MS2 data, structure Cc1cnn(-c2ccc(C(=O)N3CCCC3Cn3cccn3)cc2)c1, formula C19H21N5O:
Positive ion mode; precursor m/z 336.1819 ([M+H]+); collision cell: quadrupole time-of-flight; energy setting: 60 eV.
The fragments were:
103.0546 24
128.0602 24
130.0656 61 C9H8N+
142.0530 59 C9H6N2+
156.0691 30 C10H8N2+
157.0765 83 C10H9N2+
185.0716 100 C11H9N2O+
